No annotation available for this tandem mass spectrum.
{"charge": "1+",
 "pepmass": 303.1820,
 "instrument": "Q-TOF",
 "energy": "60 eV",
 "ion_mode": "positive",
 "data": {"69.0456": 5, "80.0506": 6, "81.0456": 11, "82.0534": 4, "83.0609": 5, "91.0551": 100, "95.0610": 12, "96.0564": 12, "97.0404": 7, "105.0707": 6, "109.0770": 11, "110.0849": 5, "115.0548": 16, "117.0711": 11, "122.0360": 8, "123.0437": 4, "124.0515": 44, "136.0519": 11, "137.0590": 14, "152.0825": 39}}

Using [M+H]+, the arithmetic 303.1820 - 1.0073 gives 302.1747 Da for M.
Even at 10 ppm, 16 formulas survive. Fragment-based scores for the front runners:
C16H22N4O2 +1.5 ppm, 100%
C13H23FN4O3 -2.3 ppm, 86%
C11H23ClN8 +4.3 ppm, 74%
C9H19FN10O +6.6 ppm, 95%
C13H26N4O2S -9.7 ppm, 86%
With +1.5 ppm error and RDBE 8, C16H22N4O2 fits the fragments better than the alternatives.
Which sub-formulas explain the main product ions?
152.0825 C7H10N3O+, loss of C9H13NO
124.0515 C5H6N3O+, loss of C11H17NO
117.0711 C9H9+, loss of C7H14N4O2
115.0548 C9H7+, loss of C7H16N4O2
96.0564 C4H6N3+, loss of C12H17NO2
95.0610 C5H7N2+, loss of C11H16N2O2
91.0551 C7H7+, loss of C9H16N4O2; benzyl/tropylium
Putative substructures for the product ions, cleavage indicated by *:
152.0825 *C(=O)Nc1cn(C)nc1CC
124.0515 *C(=O)Nc1cn(C)nc1*
117.0711 *CC(*)Cc1ccccc1
115.0548 *CC(*)Cc1ccccc1
Solution: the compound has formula C16H22N4O2 and SMILES CCc1nn(C)cc1NC(=O)NC(CO)Cc1ccccc1.
